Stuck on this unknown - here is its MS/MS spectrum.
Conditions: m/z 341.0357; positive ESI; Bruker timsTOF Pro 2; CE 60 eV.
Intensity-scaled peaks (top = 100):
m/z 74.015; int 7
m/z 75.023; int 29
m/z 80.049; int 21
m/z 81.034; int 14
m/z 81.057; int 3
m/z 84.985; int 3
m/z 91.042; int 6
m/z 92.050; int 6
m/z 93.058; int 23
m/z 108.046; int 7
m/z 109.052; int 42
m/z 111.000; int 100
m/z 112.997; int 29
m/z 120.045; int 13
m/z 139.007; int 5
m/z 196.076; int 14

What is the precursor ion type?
[M+H]+
Product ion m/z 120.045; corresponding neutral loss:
C7H8ClNO3S
Provide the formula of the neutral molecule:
C14H13ClN2O4S
List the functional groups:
amide; aniline nitrogen; sulfonamide; benzene ring; aryl chloride
Structure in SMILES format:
NC(=O)COc1cccc(NS(=O)(=O)c2ccc(Cl)cc2)c1
